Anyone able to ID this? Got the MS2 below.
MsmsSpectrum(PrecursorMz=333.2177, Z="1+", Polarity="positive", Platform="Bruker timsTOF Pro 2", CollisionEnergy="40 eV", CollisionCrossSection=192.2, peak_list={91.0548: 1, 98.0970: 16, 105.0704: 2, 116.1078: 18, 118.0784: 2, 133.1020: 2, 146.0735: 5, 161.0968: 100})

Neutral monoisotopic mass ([M+H]+): 333.2177 - 1.0073 = 332.2104 Da
18 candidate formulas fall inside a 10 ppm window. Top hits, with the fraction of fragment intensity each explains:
C19H28N2O3 +1.3 ppm, 100%
C13H29N6O2P +4.4 ppm, 31%
C12H25FN8O2 +5.9 ppm, 31%
C17H25FN6 -6.2 ppm, 100%
C15H24N8O +9.4 ppm, 100%
C19H28N2O3 and C17H25FN6 explain the fragments about equally well. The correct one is C19H28N2O3 (+1.3 ppm, RDBE 7).
Subformula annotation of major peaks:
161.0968 C11H13O+, loss of C8H16N2O2
146.0735 C10H10O+, loss of C9H19N2O2
116.1078 C6H14NO+, loss of C13H15NO2
98.0970 C6H12N+, loss of C13H17NO3
Annotated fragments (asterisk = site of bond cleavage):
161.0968 *C(=O)c1ccc(C(C)(C)C)cc1
116.1078 *N1CCCC(O)C1C
98.0970 *C1CCCN(*)C1C
Formula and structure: C19H28N2O3; CC1C(O)CCCN1C(=O)CNC(=O)c1ccc(C(C)(C)C)cc1
